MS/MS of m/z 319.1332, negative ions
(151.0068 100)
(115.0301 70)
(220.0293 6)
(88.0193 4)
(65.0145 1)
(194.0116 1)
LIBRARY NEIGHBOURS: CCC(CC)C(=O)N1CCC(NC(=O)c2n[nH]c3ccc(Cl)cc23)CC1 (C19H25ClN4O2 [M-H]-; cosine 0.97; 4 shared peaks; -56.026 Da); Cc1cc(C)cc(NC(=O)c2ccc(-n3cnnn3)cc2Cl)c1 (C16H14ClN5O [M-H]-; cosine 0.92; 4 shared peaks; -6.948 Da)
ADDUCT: [M-H]-
FORMULA: C16H21ClN4O
PRECURSOR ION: C16H20ClN4O-
SMILES: CC(C)N1CCC(NC(=O)c2n[nH]c3ccc(Cl)cc23)CC1
INSTRUMENT: Bruker timsTOF Pro 2
COLLISION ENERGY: 60 eV
CCS: 185.6
